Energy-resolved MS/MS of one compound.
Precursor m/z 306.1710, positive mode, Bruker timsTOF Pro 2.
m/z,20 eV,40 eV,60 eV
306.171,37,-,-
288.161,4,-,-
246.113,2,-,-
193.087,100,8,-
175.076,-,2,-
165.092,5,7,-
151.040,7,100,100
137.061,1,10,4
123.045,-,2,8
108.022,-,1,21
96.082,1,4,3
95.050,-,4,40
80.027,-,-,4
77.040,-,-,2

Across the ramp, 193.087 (C11H13O3+) is the base peak at the low end and 151.040 (C8H7O3+) at the high end.
Precursor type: [M+H]+. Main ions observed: 193.087 C11H13O3+, 151.040 C8H7O3+, 137.061 C8H9O2+, 108.022 C6H4O2+, 95.050 C6H7O+. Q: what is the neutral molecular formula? C17H23NO4. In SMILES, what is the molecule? CCCOc1cc(OC)ccc1C(=O)N1CC(O)C2(CC2)C1.
